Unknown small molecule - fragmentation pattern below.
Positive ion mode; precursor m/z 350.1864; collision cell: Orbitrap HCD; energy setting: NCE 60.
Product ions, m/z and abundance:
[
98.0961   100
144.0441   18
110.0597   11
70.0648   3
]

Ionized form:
[M+H]+
Which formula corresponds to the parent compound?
C21H23N3O2
Elucidated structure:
Cc1cc(OCC2CCN(C(=O)c3cc4ccccc4[nH]3)CC2)ccn1
